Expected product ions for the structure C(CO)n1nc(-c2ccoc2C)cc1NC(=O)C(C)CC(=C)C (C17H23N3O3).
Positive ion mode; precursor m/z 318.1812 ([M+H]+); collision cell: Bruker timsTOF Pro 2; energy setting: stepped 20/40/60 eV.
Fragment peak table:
m (5–30 %) at m/z 99.0444	83.0856 [C6H11+]	111.0808 [C7H11O+]	87.0441	69.0699 [C5H9+]	164.0842 [C8H10N3O+].
s (> 30 %) at m/z 208.1087 [C10H14N3O2+]	318.1819 [C17H24N3O3+]	155.1073	190.0982 [C10H12N3O+]	125.0157 [C8HN2+]	227.0950.
CCS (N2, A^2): 174.6
